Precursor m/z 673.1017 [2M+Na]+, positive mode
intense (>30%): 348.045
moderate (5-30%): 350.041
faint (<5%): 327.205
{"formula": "C13H15N3O3S2", "precursor_ion": "C26H30N6NaO6S4+", "instrument": "Bruker timsTOF Pro 2", "collision_energy": "20 eV", "ccs": "242.5"}
